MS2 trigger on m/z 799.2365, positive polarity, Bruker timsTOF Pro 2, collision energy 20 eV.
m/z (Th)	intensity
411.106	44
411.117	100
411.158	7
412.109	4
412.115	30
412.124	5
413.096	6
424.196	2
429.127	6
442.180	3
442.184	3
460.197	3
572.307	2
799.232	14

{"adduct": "[2M+Na]+", "neutral_mass": "388.1235", "formula": "C20H18F2N2O4", "precursor_ion": "C40H36F4N4NaO8+"}
